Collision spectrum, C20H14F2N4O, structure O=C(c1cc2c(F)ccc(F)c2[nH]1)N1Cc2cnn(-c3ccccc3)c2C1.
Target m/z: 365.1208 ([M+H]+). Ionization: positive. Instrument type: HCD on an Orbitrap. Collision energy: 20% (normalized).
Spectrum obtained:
abundant, > 30 %: 145.039,157.076,186.102,287.112,365.118. less abundant, 5–30 %: 247.065.
